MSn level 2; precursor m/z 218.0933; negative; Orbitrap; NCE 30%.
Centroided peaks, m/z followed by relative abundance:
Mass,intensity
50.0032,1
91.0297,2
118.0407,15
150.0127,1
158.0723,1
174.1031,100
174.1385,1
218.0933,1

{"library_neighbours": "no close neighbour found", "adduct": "[M-H]-", "formula": "C11H13N3O2"}
